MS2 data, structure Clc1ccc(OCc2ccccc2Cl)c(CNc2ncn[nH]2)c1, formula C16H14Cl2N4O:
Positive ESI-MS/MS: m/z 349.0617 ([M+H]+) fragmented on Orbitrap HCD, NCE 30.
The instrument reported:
MZ:
85.0506, 97.0506, 125.0150, 141.0099, 209.0588, 224.0461, 265.0182
rel_int:
22, 56, 999, 49, 476, 31, 38
ann:
C2H5N4+, C3H5N4+, C7H6Cl+, C7H6ClO+, C9H10ClN4+, C9H9ClN4O+, C14H11Cl2O+
